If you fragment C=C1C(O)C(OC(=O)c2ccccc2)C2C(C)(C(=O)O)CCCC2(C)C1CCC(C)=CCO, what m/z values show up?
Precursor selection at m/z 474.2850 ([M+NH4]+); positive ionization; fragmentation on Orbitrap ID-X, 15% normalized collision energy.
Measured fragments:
Intense, above 30% of base peak: m/z 317.2114 299.2008 289.2166 271.2058 253.1953
Moderate, 5-30%: m/z 421.2375 243.1380 193.1226
